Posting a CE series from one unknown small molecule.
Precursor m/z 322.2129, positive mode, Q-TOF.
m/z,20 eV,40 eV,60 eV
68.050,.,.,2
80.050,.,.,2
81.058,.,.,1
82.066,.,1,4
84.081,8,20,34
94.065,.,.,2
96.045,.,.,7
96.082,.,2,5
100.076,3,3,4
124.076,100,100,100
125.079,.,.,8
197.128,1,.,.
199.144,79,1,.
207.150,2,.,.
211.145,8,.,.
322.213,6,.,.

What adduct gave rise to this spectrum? [M+H]+. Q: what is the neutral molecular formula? C17H27N3O3. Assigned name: 4-{1-[(2-ethyl-4-methyl-1,3-oxazol-5-yl)methyl]piperidine-2-carbonyl}morpholine. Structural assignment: CCc1nc(C)c(CN2CCCCC2C(=O)N2CCOCC2)o1.
